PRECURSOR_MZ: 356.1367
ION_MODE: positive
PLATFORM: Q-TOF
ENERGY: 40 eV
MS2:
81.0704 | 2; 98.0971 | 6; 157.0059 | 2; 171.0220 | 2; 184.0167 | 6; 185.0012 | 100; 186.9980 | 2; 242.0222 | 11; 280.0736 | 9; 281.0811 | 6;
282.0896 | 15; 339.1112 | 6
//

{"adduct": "[M+H]+", "neutral_mass": "355.1299", "precursor_ion": "C16H23ClN3O4+", "fragments": "282.0896 C14H17ClNO3+; 242.0222 C10H9ClNO4+; 185.0012 C8H6ClO3+", "formula": "C16H22ClN3O4", "rdbe": "7", "groups": "amide; methoxy; primary amine; benzene ring; piperidine; aryl chloride", "smiles": "COc1cc(C(=O)N2CCCCC2CN)cc(Cl)c1OCC(N)=O"}
